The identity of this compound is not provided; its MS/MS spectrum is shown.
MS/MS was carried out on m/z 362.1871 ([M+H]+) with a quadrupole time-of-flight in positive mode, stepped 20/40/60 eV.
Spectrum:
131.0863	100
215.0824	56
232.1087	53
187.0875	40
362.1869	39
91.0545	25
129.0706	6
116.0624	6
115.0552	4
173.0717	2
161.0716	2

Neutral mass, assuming [M+H]+: 362.1871 - 1.0073 = 361.1798 Da.
10 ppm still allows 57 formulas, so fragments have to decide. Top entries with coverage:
C19H24FN3O3 -1.0 ppm, 100%
C22H23N3O2 +2.2 ppm, 100%
C17H24ClN7 +4.6 ppm, 100%
C19H27N3O2S -7.1 ppm, 100%
Coverage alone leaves C22H23N3O2 and C17H24ClN7 tied. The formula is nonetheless C22H23N3O2 (+2.2 ppm, RDBE 13).
The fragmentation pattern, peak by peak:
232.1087 C12H14N3O2+, loss of C10H10
215.0824 C12H11N2O2+, loss of C10H13N
187.0875 C11H11N2O+, loss of C11H13NO
131.0863 C10H11+, loss of C12H13N3O2
129.0706 C10H9+, loss of C12H15N3O2
116.0624 C9H8+, loss of C13H16N3O2
115.0552 C9H7+, loss of C13H17N3O2
91.0545 C7H7+, loss of C15H17N3O2; benzyl/tropylium
Substructures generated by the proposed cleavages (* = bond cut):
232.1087 *NC(=O)CCCc1nc2ccccc2c(=O)[nH]1
215.0824 *C(=O)CCCc1nc2ccccc2c(=O)[nH]1
187.0875 *CCCc1nc2ccccc2c(=O)[nH]1
131.0863 *C1CCCc2ccccc21
Taken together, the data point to O=C(CCCc1nc2ccccc2c(=O)[nH]1)NC1CCCc2ccccc21 (C22H23N3O2).
